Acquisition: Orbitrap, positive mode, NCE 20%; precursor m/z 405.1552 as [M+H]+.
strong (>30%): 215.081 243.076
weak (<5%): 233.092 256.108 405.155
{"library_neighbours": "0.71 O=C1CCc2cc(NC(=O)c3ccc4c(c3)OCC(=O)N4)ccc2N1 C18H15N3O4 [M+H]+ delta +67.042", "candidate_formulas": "C10H20F4N10OS (+0.2 ppm), C22H20N4O4 (-1.3 ppm), C21H28Cl2F2O (-1.5 ppm), C15H25N4O7P (+4.5 ppm); 75 CHNOPSFCl formulas within 5 ppm", "formula": "C22H20N4O4", "name": "2-{[3-(4-ETHOXYPHENYL)-1,2,4-OXADIAZOL-5-YL]METHYL}-6-(3-METHOXYPHENYL)-2,3-DIHYDROPYRIDAZIN-3-ONE", "smiles": "c1(OC)cccc(-c2ccc(=O)n(Cc3nc(-c4ccc(OCC)cc4)no3)n2)c1"}
